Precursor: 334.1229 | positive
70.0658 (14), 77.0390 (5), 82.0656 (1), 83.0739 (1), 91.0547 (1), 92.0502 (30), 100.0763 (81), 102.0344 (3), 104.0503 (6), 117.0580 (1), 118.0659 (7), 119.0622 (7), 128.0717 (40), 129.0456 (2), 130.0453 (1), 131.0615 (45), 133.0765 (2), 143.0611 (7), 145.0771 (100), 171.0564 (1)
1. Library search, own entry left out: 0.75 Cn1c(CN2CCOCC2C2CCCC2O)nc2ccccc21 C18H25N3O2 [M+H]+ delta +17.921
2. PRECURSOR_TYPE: [M+H]+
3. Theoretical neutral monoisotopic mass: 333.1147
4. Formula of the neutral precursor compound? C16H19N3O3S
5. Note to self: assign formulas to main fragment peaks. 145.0771 C9H9N2+, 131.0615 C8H7N2+, 100.0763 C5H10NO+
6. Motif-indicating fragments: 77.0390 = phenyl, 70.0658 = pyrrolinium (proline/pyrrolidine immonium)
7. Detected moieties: carboxylic acid, amide, thioether, benzene ring, pyrrolidine, imidazole
8. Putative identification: (2R)-1-(2-{2-[(methylsulfanyl)methyl]-1H-1,3-benzodiazol-1-yl}acetyl)pyrrolidine-2-carboxylic acid
9. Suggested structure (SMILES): CSCc1nc2ccccc2n1CC(=O)N1CCCC1C(=O)O
10. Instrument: Bruker timsTOF Pro 2
11. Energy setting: 60 eV
12. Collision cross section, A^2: 176.3
